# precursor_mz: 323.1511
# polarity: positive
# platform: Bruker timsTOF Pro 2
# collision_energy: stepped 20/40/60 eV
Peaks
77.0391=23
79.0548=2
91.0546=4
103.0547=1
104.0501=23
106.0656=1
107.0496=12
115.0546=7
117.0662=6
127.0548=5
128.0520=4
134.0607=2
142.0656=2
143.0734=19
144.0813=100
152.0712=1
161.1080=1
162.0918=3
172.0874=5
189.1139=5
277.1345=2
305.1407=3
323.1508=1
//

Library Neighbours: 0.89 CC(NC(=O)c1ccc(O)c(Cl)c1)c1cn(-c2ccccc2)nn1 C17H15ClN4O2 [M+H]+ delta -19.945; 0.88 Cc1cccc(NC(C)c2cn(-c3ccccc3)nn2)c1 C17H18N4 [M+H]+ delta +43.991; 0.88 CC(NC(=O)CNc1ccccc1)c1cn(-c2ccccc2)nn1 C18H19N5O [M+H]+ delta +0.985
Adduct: [M+H]+
Candidate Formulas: C18H18N4O2 (+2.6 ppm), C10H22N6O4S (+4.7 ppm), C15H28ClO3P (-8.2 ppm); 39 CHNOPSFCl formulas within 10 ppm
Formula: C18H18N4O2
Fragments: 189.1139 C10H13N4+; 172.0874 C10H10N3+; 144.0813 C10H10N+; 143.0734 C10H9N+; 107.0496 C7H7O+; 104.0501 C7H6N+; 91.0546 C7H7+; 77.0391 C6H5+
Diagnostic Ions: 91.0546 = benzyl/tropylium; 77.0391 = phenyl
Groups: amide; phenol; benzene ring
Smiles: n1(-c2ccccc2)cc(C(C)NC(=O)Cc2ccccc2O)nn1
